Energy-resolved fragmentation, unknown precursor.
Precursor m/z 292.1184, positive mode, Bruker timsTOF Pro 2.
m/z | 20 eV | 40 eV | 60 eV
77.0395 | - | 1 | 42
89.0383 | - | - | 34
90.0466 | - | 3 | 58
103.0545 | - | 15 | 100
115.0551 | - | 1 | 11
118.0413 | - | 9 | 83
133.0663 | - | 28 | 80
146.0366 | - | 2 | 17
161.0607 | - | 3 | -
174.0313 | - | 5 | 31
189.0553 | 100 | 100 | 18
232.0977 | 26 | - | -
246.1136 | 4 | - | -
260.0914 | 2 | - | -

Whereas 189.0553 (C11H9O3+) is the most intense fragment under gentle conditions, 103.0545 (C8H7+) prevails under harsh ones.
{"adduct": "[M+H]+", "fragments": "232.0977 C13H14NO3+, 189.0553 C11H9O3+, 174.0313 C10H6O3+, 146.0366 C9H6O2+, 133.0663 C9H9O+, 118.0413 C8H6O+, 115.0551 C9H7+, 103.0545 C8H7+", "formula": "C15H17NO5", "name": "methyl (2S)-2-[(7-methoxy-3-methyl-1-benzofuran-2-yl)formamido]propanoate", "smiles": "COC(=O)C(C)NC(=O)c1oc2c(OC)cccc2c1C"}
